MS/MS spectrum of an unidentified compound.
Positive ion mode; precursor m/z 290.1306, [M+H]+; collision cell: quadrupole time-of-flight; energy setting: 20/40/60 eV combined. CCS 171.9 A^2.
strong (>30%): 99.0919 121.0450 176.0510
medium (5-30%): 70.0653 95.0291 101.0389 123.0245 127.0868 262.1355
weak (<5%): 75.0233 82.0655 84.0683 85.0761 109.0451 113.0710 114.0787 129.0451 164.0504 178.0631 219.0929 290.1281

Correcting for [M+H]+, the parent compound comes out at 290.1306 - 1.0073 = 289.1233 Da.
We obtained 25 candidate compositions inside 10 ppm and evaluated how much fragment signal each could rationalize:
C7H18ClF2N7O +1.3 ppm, 75%
C12H17F2N3O3 -1.6 ppm, 66%
C15H16FN3O2 +2.3 ppm, 99%
C10H17ClFN7 +5.3 ppm, 76%
C8H13F2N9O +7.6 ppm, 91%
Top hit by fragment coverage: C15H16FN3O2 [+2.3 ppm, RDBE 9]
Candidate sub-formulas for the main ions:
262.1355 C14H17FN3O+, loss of carbon monoxide (CO)
176.0510 C10H7FNO+, loss of C5H10N2O
127.0868 C6H11N2O+, loss of C9H6FNO
99.0919 C5H11N2+, loss of C10H6FNO2
95.0291 C6H4F+, loss of C9H13N3O2
Fragment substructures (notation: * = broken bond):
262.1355 *NCCN(Cc1ncc(-c2cccc(F)c2)o1)C(*)C
176.0510 *Cc1ncc(-c2cccc(F)c2)o1
127.0868 *CN1CCNC(=O)C1C
95.0291 *c1cccc(F)c1
The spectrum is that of 4-{[5-(3-fluorophenyl)-1,3-oxazol-2-yl]methyl}-3-methylpiperazin-2-one, C15H16FN3O2, SMILES CC1C(=O)NCCN1Cc1ncc(-c2cccc(F)c2)o1.
